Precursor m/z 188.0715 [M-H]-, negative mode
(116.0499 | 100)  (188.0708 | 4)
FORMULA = C11H11NO2
PRECURSOR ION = C11H10NO2-
FRAGMENTS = 116.0499 C8H6N-
SMILES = O=C(O)CCn1ccc2ccccc21
NAME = 3-(1H-indol-1-yl)propanoic acid
INSTRUMENT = Orbitrap ID-X
COLLISION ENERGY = NCE 20
